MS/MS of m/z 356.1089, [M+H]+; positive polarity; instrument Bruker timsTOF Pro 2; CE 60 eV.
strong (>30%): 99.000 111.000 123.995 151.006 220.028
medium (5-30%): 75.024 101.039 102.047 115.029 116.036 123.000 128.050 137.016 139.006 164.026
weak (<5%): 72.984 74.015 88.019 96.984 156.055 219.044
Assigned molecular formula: C15H16ClF2N5O
Structure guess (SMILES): c1(-n2nc(C)c(C(=O)N3CCNCC3C(F)F)n2)cccc(Cl)c1
